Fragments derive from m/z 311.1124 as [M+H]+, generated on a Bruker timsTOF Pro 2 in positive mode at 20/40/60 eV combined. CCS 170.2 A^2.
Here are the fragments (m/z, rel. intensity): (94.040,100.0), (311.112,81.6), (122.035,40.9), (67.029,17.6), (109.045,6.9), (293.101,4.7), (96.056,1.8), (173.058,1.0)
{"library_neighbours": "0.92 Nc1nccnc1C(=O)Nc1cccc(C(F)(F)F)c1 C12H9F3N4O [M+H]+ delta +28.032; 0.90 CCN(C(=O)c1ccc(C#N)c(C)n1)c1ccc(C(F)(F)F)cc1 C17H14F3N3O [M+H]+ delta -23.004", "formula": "C14H13F3N4O", "smiles": "n1ccnc(N)c1C(=O)NC(Cc1ccccc1)C(F)(F)F"}
